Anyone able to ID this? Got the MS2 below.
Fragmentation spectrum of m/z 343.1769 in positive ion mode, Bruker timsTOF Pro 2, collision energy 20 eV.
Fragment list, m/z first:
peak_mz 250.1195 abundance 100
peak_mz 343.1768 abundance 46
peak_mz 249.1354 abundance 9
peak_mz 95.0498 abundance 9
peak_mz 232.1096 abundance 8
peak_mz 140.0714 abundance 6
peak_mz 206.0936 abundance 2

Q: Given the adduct [M+H]+, what is the neutral mass? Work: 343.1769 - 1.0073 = 342.1696 Da.
Accurate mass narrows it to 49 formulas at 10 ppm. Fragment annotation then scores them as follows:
C11H22N10OS -0.7 ppm, 100%
C18H22N4O3 +1.3 ppm, 100%
C15H23FN4O4 -2.1 ppm, 100%
Result: C18H22N4O3 (+1.3 ppm, RDBE 10). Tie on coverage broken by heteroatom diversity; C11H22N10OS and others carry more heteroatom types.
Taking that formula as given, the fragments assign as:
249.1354 C12H17N4O2+, loss of C6H6O
232.1096 C12H14N3O2+, loss of C6H9NO
95.0498 C6H7O+, loss of C12H16N4O2
Conclusion: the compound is O=C(C=C1CCC1)N1CC(N2CC(c3nc(C4CC4)no3)CC2=O)C1, formula C18H22N4O3.
